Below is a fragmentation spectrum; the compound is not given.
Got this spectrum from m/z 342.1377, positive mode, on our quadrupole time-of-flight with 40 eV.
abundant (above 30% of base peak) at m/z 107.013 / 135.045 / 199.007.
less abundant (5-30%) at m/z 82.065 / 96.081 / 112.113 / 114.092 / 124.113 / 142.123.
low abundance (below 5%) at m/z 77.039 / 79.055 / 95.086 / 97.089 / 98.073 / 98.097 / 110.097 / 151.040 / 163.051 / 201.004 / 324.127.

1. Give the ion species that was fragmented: [M+H]+
2. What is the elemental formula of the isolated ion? C16H24NO5S+
3. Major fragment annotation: 199.007 C8H7O4S+, 135.045 C8H7O2+, 107.013 C6H3O2+
4. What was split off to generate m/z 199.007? C8H17NO
5. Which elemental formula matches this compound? C16H23NO5S
6. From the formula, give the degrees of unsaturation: 6
7. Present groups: alcohol, sulfonamide, benzene ring, piperidine
8. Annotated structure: CCC1(CO)CCN(S(=O)(=O)c2cccc3c2OCCO3)CC1
